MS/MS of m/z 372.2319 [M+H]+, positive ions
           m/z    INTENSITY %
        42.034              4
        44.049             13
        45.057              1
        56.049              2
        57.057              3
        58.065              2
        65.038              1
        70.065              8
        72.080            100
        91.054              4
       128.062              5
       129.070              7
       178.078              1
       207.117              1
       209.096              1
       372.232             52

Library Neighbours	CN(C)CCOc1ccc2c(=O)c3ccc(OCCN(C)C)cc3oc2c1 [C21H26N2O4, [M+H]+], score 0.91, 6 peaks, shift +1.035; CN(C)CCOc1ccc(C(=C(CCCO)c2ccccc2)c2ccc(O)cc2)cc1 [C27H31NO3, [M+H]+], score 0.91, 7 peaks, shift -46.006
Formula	C26H29NO
Fragments	129.070 C10H9+, 128.062 C10H8+, 91.054 C7H7+, 72.080 C4H10N+, 70.065 C4H8N+, 44.049 C2H6N+, 42.034 C2H4N+
Diagnostic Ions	58.065 = dimethyliminium
Np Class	Shikimates and Phenylpropanoids / Flavonoids
Smiles	CCC(=C(c1ccccc1)c1ccc(OCCN(C)C)cc1)c1ccccc1
Name	tamoxifen
Reported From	Streptomyces nigra, Aspergillus sclerotiorum
Instrument	Orbitrap ID-X, MSn scans merged into one pseudo-MS2
Collision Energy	merged NCE 20/30/40/60
